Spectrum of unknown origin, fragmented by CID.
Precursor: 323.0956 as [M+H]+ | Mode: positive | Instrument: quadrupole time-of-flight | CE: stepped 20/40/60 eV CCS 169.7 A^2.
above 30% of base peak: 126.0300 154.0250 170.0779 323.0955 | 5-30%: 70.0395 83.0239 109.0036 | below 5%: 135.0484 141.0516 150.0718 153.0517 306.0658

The [M+H]+ assignment implies a neutral mass of 323.0956 - 1.0073 = 322.0883 Da.
There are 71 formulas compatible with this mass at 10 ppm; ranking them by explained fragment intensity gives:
C9H18N6O3S2 +0.4 ppm, 100%
C14H12F2N4O3 +1.8 ppm, 100%
C9H13ClF2N8O +4.4 ppm, 100%
C8H13F2N8O2P +5.0 ppm, 100%
No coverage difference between C14H12F2N4O3 and C9H18N6O3S2 was observed; formula = C14H12F2N4O3 (+1.8 ppm, RDBE 10).
So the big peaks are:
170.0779 C9H10F2N+, loss of C5H3N3O3
154.0250 C5H4N3O3+, loss of C9H9F2N
126.0300 C4H4N3O2+, loss of C10H9F2NO
109.0036 C4HN2O2+, loss of C10H12F2N2O
83.0239 C3H3N2O+, loss of C11H10F2N2O2
Substructure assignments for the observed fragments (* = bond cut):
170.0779 *N1CCc2c(F)ccc(F)c2C1
154.0250 *C(=O)c1[nH]c(=O)[nH]c(=O)c1N
126.0300 *c1[nH]c(=O)[nH]c(=O)c1N
109.0036 *c1[nH]c(=O)[nH]c(=O)c1*
Compound: Nc1c(C(=O)N2CCc3c(F)ccc(F)c3C2)[nH]c(=O)[nH]c1=O; Formula: C14H12F2N4O3
